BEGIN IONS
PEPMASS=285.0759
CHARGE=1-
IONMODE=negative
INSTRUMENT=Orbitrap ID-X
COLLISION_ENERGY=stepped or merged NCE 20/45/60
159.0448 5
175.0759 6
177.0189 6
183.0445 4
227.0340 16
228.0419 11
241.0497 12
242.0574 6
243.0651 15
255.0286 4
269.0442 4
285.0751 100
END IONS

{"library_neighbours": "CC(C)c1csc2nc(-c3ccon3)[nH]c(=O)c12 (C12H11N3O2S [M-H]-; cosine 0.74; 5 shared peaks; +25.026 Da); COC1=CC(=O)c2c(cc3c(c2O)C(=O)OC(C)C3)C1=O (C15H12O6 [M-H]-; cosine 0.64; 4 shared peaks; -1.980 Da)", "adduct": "[M-H]-", "neutral_mass": "286.0841", "candidate_formulas": "C9H17ClF2N4S (+0.4 ppm), C8H18N2O7S (-1.0 ppm), C10H23O3PS2 (+1.9 ppm), C16H14O5 (-3.3 ppm), C8H16ClFN4O4 (-4.3 ppm); 21 CHNOPSFCl formulas within 5 ppm", "formula": "C16H14O5", "fragments": "243.0651 C14H11O4-, 241.0497 C14H9O4-, 228.0419 C13H8O4-, 227.0340 C13H7O4-, 177.0189 C9H5O4-", "np_class": "Shikimates and Phenylpropanoids > Flavonoids", "name": "(4R)-5,7-dihydroxy-4-(4-methoxyphenyl)-3,4-dihydro-2H-1-benzopyran-2-one", "smiles": "O1C(=O)CC(c2ccc(OC)cc2)c2c(O)cc(O)cc21", "reported_from": "Persicaria perfoliata"}
